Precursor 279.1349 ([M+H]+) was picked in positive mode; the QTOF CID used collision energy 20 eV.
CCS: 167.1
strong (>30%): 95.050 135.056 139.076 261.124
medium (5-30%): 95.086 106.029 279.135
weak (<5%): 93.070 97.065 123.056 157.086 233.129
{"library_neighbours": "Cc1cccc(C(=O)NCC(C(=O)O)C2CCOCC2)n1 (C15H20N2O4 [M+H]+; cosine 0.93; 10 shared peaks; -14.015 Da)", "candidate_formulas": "C15H14N6 (-1.3 ppm), C14H18N2O4 (+3.5 ppm), C14H19ClN4 (-7.9 ppm), C11H22N2O4S (-8.6 ppm); 20 CHNOPSFCl formulas within 10 ppm", "formula": "C14H18N2O4", "precursor_ion": "C14H19N2O4+", "groups": "carboxylic acid; amide; pyridine", "smiles": "O=C(NCC(C(=O)O)C1CCOCC1)c1ccccn1"}
